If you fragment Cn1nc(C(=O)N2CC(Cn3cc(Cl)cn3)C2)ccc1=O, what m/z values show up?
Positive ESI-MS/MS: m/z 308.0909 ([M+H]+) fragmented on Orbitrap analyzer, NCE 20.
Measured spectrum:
173.0470:2 187.0863:2 206.0926:14 308.0910:100
